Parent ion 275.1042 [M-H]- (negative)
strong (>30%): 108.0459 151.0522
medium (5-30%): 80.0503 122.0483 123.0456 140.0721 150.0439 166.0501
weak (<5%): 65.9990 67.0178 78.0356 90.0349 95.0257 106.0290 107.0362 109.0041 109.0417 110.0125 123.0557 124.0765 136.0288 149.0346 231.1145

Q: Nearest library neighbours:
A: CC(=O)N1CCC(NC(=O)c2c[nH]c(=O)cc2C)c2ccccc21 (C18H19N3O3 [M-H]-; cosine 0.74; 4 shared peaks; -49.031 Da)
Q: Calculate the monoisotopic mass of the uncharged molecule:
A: 276.1110
Q: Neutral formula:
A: C14H16N2O4
Q: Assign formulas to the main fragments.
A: 166.0501 C8H8NO3-; 151.0522 C7H7N2O2-; 150.0439 C7H6N2O2-; 140.0721 C7H10NO2-; 123.0456 C7H7O2-; 122.0483 C6H6N2O-; 108.0459 C6H6NO-; 80.0503 C5H6N-
Q: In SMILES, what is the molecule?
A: O=C(NC1CC(C(=O)O)C2CC12)c1ncoc1C1CC1
Q: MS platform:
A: Bruker timsTOF Pro 2
Q: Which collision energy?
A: 40 eV
Q: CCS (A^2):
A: 163.3
